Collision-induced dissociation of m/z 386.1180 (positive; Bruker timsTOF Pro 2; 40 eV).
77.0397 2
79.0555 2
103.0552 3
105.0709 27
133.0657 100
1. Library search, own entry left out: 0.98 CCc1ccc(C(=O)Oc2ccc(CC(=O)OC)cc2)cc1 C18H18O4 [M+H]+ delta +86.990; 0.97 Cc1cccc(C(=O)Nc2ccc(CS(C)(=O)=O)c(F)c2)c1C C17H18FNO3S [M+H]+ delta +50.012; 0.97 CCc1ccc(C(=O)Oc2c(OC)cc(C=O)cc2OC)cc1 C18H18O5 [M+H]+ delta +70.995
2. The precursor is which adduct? [M+H]+
3. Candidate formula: C19H19N3O4S
4. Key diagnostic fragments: 77.0397 = phenyl
5. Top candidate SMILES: Cc1ccc(S(=O)(=O)n2nc(OC(=O)c3cccc(C)c3C)cc2N)cc1
6. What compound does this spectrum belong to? 5-amino-1-(4-methylbenzenesulfonyl)-1H-pyrazol-3-yl 2,3-dimethylbenzoate
